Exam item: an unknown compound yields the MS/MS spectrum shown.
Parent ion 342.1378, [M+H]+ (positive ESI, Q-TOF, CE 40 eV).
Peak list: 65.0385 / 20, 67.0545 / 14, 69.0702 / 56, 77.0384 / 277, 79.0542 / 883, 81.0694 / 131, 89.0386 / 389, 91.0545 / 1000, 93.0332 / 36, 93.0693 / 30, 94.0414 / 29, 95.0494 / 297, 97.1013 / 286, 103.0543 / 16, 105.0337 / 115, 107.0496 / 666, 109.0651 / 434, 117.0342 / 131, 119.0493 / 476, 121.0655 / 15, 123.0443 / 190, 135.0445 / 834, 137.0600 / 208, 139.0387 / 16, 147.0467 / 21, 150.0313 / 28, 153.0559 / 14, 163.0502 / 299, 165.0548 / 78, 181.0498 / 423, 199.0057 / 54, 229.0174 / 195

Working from [M+H]+: M = 342.1378 - 1.0073 = 341.1305 Da.
Accurate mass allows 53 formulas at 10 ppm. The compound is C16H23NO5S (+2.4 ppm, 6 rings plus double bonds).
Explaining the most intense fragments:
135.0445 C8H7O2+, loss of C8H17NO3S
119.0493 C8H7O+, loss of C8H17NO4S
107.0496 C7H7O+, loss of C9H17NO4S; hydroxybenzyl
91.0545 C7H7+, loss of C9H17NO5S; benzyl/tropylium
79.0542 C6H7+, loss of C10H17NO5S
Fragmentation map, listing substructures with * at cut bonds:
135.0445 *c1ccc(CC(=O)O)cc1*
119.0493 *Cc1ccc(OC)c(*)c1
107.0496 *c1ccc(OC)c(*)c1
79.0542 *CC1CCCC1*
In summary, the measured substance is COc1ccc(CC(=O)O)cc1S(=O)(=O)NCC1CCCC1C, of composition C16H23NO5S.
